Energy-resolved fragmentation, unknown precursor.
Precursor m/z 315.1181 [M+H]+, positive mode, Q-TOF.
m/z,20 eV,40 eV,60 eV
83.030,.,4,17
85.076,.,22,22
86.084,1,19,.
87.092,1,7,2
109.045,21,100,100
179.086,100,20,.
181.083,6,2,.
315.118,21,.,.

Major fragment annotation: 109.045 C7H6F+; 86.084 C4H10N2+; 85.076 C4H9N2+
Neutral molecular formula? C14H19FN2O3S
Best-matching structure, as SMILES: C(=O)(Cc1ccccc1F)N1CCN(S(=O)(=O)CC)CC1
